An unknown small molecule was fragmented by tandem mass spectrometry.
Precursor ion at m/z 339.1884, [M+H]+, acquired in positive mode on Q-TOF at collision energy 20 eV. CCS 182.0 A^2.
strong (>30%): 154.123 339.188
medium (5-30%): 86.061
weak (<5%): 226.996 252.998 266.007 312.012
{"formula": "C18H24F2N2O2", "groups": "amide, tertiary amine, benzene ring, morpholine", "smiles": "FC(C)(F)c1cccc(NC(=O)C2COCCN2CC2CCC2)c1"}
